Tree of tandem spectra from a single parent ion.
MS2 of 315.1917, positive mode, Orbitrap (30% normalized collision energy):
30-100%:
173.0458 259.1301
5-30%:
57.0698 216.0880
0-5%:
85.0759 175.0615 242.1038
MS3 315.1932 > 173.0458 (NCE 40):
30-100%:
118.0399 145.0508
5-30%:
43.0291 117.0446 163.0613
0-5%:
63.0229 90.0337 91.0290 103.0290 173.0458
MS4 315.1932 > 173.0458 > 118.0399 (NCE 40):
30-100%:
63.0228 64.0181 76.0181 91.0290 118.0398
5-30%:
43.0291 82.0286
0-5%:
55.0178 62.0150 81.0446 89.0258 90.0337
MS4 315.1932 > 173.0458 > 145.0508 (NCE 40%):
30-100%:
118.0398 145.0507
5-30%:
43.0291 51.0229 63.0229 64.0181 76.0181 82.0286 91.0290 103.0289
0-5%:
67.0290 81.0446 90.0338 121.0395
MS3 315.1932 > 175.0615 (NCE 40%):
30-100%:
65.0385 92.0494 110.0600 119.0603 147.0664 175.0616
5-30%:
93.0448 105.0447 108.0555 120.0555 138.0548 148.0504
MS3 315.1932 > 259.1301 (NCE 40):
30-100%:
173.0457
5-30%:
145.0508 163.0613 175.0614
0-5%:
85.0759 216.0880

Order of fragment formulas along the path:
C16H23N6O+ -(C8H18N2)-> C8H5N4O+ -(C2HNO)-> C6H4N3+
C16H23N6O+ -(C8H18N2)-> C8H5N4O+ -(CO)-> C7H5N4+
C16H23N6O+ -(C8H16N2)-> C8H7N4O+
C16H23N6O+ -(C4H8)-> C12H15N6O+
{"adduct": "[M+H]+", "formula": "C16H22N6O", "smiles": "CC(C)(C)N1CCN(C(=O)c2ccc(-c3nc[nH]n3)nc2)CC1", "name": "1-tert-butyl-4-[6-(1H-1,2,4-triazol-3-yl)pyridine-3-carbonyl]piperazine"}
